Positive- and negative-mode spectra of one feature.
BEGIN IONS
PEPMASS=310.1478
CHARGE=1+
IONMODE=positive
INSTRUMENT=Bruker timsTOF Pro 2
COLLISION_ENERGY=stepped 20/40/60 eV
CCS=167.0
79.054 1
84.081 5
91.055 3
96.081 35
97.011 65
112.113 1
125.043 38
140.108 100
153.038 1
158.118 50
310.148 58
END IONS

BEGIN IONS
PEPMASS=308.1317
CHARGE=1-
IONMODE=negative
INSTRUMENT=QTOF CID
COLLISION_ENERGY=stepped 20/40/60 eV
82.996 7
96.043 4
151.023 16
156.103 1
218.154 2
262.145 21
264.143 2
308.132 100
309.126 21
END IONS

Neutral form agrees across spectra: 309.1405 from 310.1478 as [M+H]+, 309.1390 from 308.1317 as [M-H]-.
What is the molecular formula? C16H23NO3S. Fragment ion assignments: from the [M+H]+ precursor, 158.118 C8H16NO2+, 140.108 C8H14NO+, 125.043 C7H9S+, 97.011 C5H5S+, 96.081 C6H10N+. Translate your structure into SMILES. CC(Cc1cccs1)C(=O)N1CCCC(CCC(=O)O)C1. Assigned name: 3-{1-[2-methyl-3-(thiophen-2-yl)propanoyl]piperidin-3-yl}propanoic acid.
